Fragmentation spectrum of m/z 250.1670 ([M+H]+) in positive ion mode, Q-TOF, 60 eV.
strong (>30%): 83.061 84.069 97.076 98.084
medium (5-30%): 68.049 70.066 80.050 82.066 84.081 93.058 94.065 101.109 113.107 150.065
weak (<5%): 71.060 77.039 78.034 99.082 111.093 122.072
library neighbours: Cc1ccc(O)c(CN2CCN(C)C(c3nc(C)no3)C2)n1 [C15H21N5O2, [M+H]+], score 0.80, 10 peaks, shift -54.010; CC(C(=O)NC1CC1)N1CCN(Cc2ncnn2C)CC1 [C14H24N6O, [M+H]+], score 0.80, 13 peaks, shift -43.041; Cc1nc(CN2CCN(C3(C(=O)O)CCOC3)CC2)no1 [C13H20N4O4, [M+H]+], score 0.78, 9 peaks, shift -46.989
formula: C12H19N5O
precursor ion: C12H20N5O+
fragments: 98.084 C5H10N2+; 84.069 C4H8N2+; 83.061 C4H7N2+
groups: amide; secondary amine; piperazine
smiles: CC1CN(C(=O)Cn2cc(C3CC3)nn2)CCN1
